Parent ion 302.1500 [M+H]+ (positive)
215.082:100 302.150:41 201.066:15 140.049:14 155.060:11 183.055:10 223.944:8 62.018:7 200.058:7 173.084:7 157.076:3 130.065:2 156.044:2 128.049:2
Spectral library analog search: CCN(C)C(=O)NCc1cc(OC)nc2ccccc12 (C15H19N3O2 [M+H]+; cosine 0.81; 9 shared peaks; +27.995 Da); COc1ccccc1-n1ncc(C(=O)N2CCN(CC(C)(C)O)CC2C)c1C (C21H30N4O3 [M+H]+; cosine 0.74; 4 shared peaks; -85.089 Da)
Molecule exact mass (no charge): 301.1426
State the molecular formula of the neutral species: C16H19N3O3
Q: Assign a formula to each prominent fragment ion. 215.082 C12H11N2O2+, 201.066 C11H9N2O2+, 183.055 C11H7N2O+, 155.060 C10H7N2+, 140.049 C10H6N+
Annotated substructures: methoxy; urea; benzene ring; pyridine; morpholine
Structure, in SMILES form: COc1cc(CNC(=O)N2CCOCC2)c2ccccc2n1
Instrument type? Orbitrap ID-X
CE: merged NCE 20/30/60
